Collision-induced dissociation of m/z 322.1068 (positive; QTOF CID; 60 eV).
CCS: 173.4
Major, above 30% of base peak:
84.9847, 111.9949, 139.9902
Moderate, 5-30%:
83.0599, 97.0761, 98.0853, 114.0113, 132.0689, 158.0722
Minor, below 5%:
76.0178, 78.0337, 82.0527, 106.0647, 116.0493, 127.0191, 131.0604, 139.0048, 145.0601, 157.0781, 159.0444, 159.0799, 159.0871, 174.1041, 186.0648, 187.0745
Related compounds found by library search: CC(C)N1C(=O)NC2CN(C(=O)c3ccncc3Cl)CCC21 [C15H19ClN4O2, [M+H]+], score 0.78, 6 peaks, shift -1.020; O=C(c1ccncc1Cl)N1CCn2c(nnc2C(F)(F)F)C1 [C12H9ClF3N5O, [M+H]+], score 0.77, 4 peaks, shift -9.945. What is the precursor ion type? [M+H]+. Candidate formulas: C14H16ClN5O2 (+0.8 ppm), C11H16F5NO4 (-1.3 ppm), C12H20NO7P (+5.6 ppm); 63 CHNOPSFCl formulas within 10 ppm. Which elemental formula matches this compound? C14H16ClN5O2. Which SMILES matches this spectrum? c1(C(=O)N2CCN(C)C(c3nc(C)no3)C2)ccncc1Cl.
